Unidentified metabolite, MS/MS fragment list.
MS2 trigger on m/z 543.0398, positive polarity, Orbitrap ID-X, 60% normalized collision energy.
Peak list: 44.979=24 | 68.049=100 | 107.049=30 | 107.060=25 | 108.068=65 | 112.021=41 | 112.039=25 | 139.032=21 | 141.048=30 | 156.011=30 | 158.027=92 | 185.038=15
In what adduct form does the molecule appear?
[M+H]+
Formula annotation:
C18H18N6O8S3
Compound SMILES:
O=C(O)C1=C(CSc2nnnn2CS(=O)(=O)O)CSC2C(NC(=O)C(O)c3ccccc3)C(=O)N12
Best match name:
Cefonicid
